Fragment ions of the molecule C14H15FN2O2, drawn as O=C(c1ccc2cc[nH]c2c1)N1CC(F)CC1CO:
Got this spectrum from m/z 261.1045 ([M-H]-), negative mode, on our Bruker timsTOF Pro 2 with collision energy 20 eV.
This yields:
intense, >30% | 211.0880 / 241.0988 / 261.1051
moderate, 5-30% | 160.0403
faint, <5% | 116.0502
CCS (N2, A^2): 160.8
